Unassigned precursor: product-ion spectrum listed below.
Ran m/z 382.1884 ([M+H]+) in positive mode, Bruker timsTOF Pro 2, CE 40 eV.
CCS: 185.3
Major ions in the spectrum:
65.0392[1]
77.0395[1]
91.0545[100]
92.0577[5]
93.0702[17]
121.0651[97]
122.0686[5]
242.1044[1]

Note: [M+H]+ assumed; M = 382.1884 - 1.0073 = 381.1811 Da.
Filtering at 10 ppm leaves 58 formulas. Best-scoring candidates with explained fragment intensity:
C17H24FN5O4 -0.3 ppm, 100%
C18H28N3O4P -1.6 ppm, 100%
C20H23N5O3 +2.7 ppm, 100%
Tied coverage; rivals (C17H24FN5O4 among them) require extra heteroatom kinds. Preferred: C20H23N5O3, +2.7 ppm, RDBE 12.
Formulas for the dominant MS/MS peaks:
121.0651 C8H9O+, loss of C12H15N5O2
93.0702 C7H9+, loss of C13H15N5O3
91.0545 C7H7+, loss of C13H17N5O3; benzyl/tropylium
Interpreted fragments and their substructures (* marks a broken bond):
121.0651 *Cc1ccccc1OC
93.0702 *Cc1ccccc1*
91.0545 *Cc1ccccc1*
Compound: COc1ccccc1CN(CC1CCCO1)C(=O)c1ccnc2c1nnn2C; Formula: C20H23N5O3
Caveat: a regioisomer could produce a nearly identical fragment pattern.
